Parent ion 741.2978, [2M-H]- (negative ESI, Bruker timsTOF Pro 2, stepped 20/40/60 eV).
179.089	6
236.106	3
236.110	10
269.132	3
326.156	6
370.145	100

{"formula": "C21H22FNO4", "fragments": "326.156 C20H21FNO2-", "smiles": "CN(Cc1ccc(C(=O)O)cc1)C(=O)C1(c2ccc(F)cc2)CCOCC1"}
